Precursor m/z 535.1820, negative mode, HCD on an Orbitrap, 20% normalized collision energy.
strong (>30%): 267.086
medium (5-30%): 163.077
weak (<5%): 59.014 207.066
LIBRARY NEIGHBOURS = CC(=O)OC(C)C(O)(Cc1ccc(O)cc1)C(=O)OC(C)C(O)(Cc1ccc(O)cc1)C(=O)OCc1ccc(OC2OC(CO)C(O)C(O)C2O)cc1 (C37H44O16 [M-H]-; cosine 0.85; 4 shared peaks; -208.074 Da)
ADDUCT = [M-H]-
NEUTRAL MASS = 536.1894
FORMULA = C26H32O12
CLASS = Carbohydrates and carbohydrate conjugates
SMILES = OC(Cc1ccc(O)cc1)(C(=O)OCc1ccc(OC2OC(CO)C(O)C(O)C2O)cc1)C(C)OC(C)=O
